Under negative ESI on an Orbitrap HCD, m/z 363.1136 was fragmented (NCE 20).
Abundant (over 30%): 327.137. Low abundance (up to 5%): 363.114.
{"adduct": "[M+Cl]-", "candidate_formulas": "C14H27F2O2PS (+1.4 ppm), C16H17FN6O (-1.8 ppm), C12H26Cl2N4O2 (+2.8 ppm), C18H21ClN4 (-3.9 ppm); 26 CHNOPSFCl formulas within 5 ppm", "formula": "C16H17FN6O", "smiles": "c1(C)nc(N(C)CC2CN(c3ccc(C#N)cn3)C2)[nH]c(=O)c1F"}
